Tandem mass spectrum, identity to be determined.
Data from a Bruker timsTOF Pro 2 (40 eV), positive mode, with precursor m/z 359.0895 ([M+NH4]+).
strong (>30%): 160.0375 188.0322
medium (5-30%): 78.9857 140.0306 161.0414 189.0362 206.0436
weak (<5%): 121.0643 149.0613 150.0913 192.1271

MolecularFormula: C12H14F3NO5S
Which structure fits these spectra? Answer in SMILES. COC(C)CS(=O)(=O)Nc1cc(C(=O)O)cc(C(F)(F)F)c1
Structure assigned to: 3-(2-methoxypropanesulfonamido)-5-(trifluoromethyl)benzoic acid
